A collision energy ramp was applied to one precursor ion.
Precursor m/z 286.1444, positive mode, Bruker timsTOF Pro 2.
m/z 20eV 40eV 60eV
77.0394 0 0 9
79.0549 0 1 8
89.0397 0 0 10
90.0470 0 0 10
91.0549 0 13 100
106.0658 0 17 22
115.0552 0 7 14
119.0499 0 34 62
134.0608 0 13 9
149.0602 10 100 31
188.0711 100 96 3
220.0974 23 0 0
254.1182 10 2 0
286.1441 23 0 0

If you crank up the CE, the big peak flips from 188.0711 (C11H10NO2+) to 91.0549 (C7H7+).
adduct	[M+H]+
fragments	220.0974 C12H14NO3+, 188.0711 C11H10NO2+, 149.0602 C9H9O2+, 134.0608 C8H8NO+, 119.0499 C8H7O+, 106.0658 C7H8N+, 91.0549 C7H7+, 90.0470 C7H6+
formula	C17H19NO3
smiles	COC(=O)c1cccc(CNC(=O)C2CC3C=CC2C3)c1
